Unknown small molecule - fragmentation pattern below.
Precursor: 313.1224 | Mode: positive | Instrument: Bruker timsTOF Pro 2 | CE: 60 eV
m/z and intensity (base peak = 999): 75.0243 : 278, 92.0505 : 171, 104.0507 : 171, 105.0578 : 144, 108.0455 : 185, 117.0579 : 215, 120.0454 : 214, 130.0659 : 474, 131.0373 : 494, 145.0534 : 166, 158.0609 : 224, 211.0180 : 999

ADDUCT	[M+H]+
FORMULA	C14H20N2O4S
NAME	2-(azocan-1-yl)-5-sulfamoylbenzoic acid
SMILES	NS(=O)(=O)c1ccc(N2CCCCCCC2)c(C(=O)O)c1
